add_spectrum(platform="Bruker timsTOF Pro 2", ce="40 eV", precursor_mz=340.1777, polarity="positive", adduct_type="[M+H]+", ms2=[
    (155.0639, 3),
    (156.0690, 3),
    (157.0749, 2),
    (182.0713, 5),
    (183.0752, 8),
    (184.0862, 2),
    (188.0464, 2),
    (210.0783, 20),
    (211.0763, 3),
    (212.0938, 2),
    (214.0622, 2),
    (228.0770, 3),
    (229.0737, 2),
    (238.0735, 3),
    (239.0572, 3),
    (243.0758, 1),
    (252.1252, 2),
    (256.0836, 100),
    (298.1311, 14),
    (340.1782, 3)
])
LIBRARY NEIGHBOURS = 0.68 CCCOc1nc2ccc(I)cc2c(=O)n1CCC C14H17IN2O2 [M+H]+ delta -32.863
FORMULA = C18H21N5O2
PRECURSOR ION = C18H22N5O2+
FRAGMENTS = 298.1311 C15H16N5O2+, 256.0836 C12H10N5O2+, 228.0770 C12H10N3O2+, 210.0783 C11H8N5+, 182.0713 C11H8N3+
NEUTRAL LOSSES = C3H6 (propene) to 298.1311
SMILES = CCCn1nccc1C=Cc1cc(C(=O)O)c2cnn(C(C)C)c2n1
NAME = 1-(propan-2-yl)-6-[2-(1-propyl-1H-pyrazol-5-yl)ethenyl]-1H-pyrazolo[3,4-b]pyridine-4-carboxylic acid
